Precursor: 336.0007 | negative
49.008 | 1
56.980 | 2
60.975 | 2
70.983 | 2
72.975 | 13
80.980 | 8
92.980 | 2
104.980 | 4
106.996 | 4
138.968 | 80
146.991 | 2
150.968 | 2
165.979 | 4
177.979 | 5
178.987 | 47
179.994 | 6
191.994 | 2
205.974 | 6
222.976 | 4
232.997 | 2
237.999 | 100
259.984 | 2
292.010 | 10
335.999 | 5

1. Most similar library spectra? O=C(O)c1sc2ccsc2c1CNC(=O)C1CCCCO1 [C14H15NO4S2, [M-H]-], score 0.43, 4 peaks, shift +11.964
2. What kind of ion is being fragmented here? [M-H]-
3. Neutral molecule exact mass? 337.0079
4. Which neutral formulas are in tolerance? C14H11NO5S2 (+0.3 ppm), C13H9FN3O3PS (-1.9 ppm), C7H17ClN3O4PS2 (-2.0 ppm); 51 CHNOPSFCl formulas within 5 ppm
5. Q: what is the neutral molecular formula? C14H11NO5S2
6. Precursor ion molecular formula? C14H10NO5S2-
7. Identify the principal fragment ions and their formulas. 292.010 C13H10NO3S2-; 237.999 C10H8NO2S2-; 179.994 C8H6NS2-; 178.987 C8H5NS2-; 80.980 C4HS-
8. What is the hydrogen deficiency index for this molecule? 10
9. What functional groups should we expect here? carboxylic acid; ester; amide; methoxy; thiophene
10. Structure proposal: O=C(O)C=CC(=O)Nc1cc(-c2cccs2)sc1C(=O)OC
11. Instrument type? Orbitrap ID-X, MSn scans merged into one pseudo-MS2
12. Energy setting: stepped or merged NCE 15/20/40/60
